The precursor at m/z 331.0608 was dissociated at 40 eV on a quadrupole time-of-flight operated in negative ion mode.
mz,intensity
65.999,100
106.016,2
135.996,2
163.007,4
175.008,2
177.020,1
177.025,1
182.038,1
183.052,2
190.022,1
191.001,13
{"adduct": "[M-H]-", "neutral_mass": "332.0676", "candidate_formulas": "C7H15Cl2FN8O2 (+0.5 ppm), C15H13ClN4O3 (+1.4 ppm), C21H13FOS (+2.9 ppm), C12H19ClF2O4S (+6.1 ppm), C11H19Cl2FN2O4 (-7.6 ppm); 99 CHNOPSFCl formulas within 10 ppm", "formula": "C15H13ClN4O3", "fragments": "65.999 C3NO-", "groups": "amide, benzene ring, pyrazole, aryl chloride", "smiles": "CCOc1cc(C(=O)Nc2cnn(-c3ccccc3Cl)c2)on1"}
